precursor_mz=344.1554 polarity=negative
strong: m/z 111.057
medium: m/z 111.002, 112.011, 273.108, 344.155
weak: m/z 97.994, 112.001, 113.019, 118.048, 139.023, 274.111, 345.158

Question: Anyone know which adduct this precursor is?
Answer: [M-H]-
Question: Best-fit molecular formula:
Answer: C17H23N5OS
Question: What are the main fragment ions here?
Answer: 112.011 C4H4N2S-; 111.002 C4H3N2S-
Question: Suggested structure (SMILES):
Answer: CC(C)C(=O)Nc1nc(CN2CCN(c3ccccn3)CC2)cs1
Question: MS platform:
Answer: Bruker timsTOF Pro 2
Question: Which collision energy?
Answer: 40 eV
Question: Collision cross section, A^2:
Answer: 195.2
